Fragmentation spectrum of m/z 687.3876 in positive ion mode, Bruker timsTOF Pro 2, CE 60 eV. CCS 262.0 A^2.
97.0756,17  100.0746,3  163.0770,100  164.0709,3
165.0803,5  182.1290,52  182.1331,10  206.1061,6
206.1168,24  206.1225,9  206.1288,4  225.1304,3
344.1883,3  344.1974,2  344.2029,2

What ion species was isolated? [2M+H]+. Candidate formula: C19H25N3O3. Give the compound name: 2-[3-(3,5-dimethyl-1H-pyrazol-4-yl)morpholine-4-carbonyl]-5-(propan-2-yl)phenol. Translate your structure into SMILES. Cc1n[nH]c(C)c1C1COCCN1C(=O)c1ccc(C(C)C)cc1O.
